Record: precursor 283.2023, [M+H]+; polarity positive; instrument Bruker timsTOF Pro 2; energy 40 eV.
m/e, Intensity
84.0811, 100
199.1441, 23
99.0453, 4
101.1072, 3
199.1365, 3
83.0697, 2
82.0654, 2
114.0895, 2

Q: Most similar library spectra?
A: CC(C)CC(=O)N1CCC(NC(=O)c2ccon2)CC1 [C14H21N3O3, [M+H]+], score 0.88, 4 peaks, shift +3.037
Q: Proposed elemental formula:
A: C15H26N2O3
Q: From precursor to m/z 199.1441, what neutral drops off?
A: C5H8O
Q: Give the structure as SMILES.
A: CC(C)(C)C(=O)N1CCC(NC(=O)C2CCOC2)CC1
